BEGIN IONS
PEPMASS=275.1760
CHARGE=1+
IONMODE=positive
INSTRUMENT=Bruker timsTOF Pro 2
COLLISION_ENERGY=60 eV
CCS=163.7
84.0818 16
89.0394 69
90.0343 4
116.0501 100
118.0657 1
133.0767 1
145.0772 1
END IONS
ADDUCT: [M+H]+
NEUTRAL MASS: 274.1681
FRAGMENTS: 116.0501 C8H6N+; 89.0394 C7H5+; 84.0818 C5H10N+
FORMULA: C16H22N2O2
RDBE: 7
GROUPS: methoxy, tertiary amine, nitrile, benzene ring, morpholine
NAME: 2-{[6-(methoxymethyl)-2,2-dimethylmorpholin-4-yl]methyl}benzonitrile
SMILES: COCC1CN(Cc2ccccc2C#N)CC(C)(C)O1
